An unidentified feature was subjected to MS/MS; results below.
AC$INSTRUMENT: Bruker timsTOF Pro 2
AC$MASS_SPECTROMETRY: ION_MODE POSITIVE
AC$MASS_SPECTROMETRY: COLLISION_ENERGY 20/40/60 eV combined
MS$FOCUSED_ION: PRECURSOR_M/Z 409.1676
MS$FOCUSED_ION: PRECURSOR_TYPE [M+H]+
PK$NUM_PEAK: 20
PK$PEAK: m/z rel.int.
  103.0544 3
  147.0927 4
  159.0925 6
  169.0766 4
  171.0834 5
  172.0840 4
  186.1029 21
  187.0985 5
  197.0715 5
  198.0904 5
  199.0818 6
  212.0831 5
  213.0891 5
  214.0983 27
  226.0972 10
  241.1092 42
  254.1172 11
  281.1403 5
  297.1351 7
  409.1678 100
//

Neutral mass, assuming [M+H]+: 409.1676 - 1.0073 = 408.1603 Da.
Accurate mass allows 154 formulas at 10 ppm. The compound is C22H21FN4O3 (+1.4 ppm, 14 rings plus double bonds).
Assigned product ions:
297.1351 C16H17N4O2+, loss of C6H5FO
171.0834 C9H12FO2+, loss of C13H10N4O
Identity: 1-(3,5-dimethylphenyl)-5-[3-(2-fluorophenoxy)-2-hydroxypropyl]-1H,4H,5H-pyrazolo[3,4-d]pyrimidin-4-one, C22H21FN4O3, structure Cc1cc(C)cc(-n2ncc3c(=O)n(CC(O)COc4ccccc4F)cnc32)c1.
